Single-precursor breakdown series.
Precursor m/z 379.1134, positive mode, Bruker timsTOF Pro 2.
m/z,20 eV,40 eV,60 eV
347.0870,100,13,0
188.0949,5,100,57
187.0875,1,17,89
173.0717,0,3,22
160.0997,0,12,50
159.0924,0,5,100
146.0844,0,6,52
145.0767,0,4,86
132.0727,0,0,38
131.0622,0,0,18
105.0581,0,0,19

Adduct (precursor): [M+H]+
For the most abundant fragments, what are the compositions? 347.0870 C17H16FN2O3S+, 188.0949 C11H12N2O+, 160.0997 C10H12N2+
Give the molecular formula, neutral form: C18H19FN2O4S
Structure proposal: COCCN1C(=O)CCc2cc(NS(=O)(=O)c3ccccc3F)ccc21
